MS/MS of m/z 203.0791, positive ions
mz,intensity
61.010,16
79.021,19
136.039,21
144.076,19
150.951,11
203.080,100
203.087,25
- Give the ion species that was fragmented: [M+Na]+
- Uncharged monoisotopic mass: 180.0899
- Suggest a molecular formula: C9H12N2O2
- Interpreted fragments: 136.039 C7H6NO2+
- Sum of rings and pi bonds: 5
- Putative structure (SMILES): Cn1nc(C(=O)O)c2c1CCCC2
- Compound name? 1-METHYL-4,5,6,7-TETRAHYDRO-1H-INDAZOLE-3-CARBOXYLIC ACID
- Which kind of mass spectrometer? Orbitrap ID-X
- CE: merged NCE 20/30/60
